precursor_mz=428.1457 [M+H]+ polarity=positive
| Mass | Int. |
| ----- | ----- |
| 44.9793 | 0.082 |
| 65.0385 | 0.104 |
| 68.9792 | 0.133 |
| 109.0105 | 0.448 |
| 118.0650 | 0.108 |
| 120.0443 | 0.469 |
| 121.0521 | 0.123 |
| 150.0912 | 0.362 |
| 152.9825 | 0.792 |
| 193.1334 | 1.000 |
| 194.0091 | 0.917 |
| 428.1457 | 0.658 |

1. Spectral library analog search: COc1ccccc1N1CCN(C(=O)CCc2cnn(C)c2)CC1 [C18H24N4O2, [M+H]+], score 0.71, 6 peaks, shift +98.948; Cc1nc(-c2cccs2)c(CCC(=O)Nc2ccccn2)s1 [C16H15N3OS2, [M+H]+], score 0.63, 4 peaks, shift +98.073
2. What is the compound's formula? C22H25N3O2S2
3. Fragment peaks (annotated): 194.0091 C9H8NS2+; 193.1334 C11H17N2O+; 150.0912 C9H12NO+; 121.0521 C7H7NO+; 120.0443 C7H6NO+; 118.0650 C8H8N+; 109.0105 C6H5S+; 65.0385 C5H5+
4. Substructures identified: amide; methoxy; aniline nitrogen; benzene ring; piperazine; thiophene; thiazole
5. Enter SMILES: COc1ccccc1N1CCN(C(=O)CCc2sc(C)nc2-c2cccs2)CC1
6. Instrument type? Orbitrap ID-X, MSn scans merged into one pseudo-MS2
7. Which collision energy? merged NCE 20/40/45/60
